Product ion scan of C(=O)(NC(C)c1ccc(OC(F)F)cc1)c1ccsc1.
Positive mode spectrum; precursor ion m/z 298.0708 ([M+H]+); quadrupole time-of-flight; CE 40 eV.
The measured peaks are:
Tall: 121.0651 [C8H9O+]; 171.0620 [C9H9F2O+]
Medium: 103.0543 [C8H7+]; 85.0103 [C4H5S+]; 131.0489 [C9H7O+]; 128.0166 [C5H6NOS+]; 110.9899 [C5H3OS+]; 93.0702 [C7H9+]
Short: 123.0605 [C8H8F+]; 77.0383 [C6H5+]; 91.0541 [C7H7+]
Collision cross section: 165.9
